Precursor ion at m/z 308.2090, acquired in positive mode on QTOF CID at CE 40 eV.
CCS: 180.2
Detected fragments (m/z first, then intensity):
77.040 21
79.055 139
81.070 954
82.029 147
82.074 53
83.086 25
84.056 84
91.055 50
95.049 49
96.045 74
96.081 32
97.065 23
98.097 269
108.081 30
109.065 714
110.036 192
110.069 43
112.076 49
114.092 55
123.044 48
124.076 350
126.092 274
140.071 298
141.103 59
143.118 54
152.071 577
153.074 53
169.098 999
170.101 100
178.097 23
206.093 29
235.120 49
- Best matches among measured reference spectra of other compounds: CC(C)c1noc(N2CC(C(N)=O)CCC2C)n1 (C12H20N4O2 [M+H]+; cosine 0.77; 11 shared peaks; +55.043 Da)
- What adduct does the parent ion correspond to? [M+H]+
- Formulas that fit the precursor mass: C15H25N5O2 (+2.9 ppm), C14H30ClN3O2 (-3.0 ppm), C10H26ClN9 (+5.7 ppm); 9 CHNOPSFCl formulas within 10 ppm
- Give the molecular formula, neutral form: C15H25N5O2
- Which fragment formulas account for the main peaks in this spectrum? 169.098 C8H13N2O2+; 109.065 C7H9O+; 81.070 C6H9+
- Annotation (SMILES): CC1CCC(C(N)=O)CN1C(=O)Nc1cnn(C(C)(C)C)c1
- Best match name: N1-(1-tert-butyl-1H-pyrazol-4-yl)-6-methylpiperidine-1,3-dicarboxamide
